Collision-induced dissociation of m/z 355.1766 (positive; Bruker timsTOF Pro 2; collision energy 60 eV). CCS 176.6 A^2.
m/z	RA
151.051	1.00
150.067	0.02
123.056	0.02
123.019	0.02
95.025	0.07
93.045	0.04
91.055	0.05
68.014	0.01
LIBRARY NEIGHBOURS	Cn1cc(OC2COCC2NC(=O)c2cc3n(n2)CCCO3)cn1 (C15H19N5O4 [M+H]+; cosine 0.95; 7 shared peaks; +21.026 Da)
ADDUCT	[M+H]+
NEUTRAL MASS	354.1692
FORMULA	C19H22N4O3
FRAGMENTS	151.051 C7H7N2O2+; 95.025 C4H3N2O+; 93.045 C5H5N2+; 91.055 C7H7+
DIAGNOSTIC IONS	91.055 = benzyl/tropylium
SMILES	O=C(Cc1ccccc1)N1CCN(C(=O)c2cc3n(n2)CCCO3)CC1
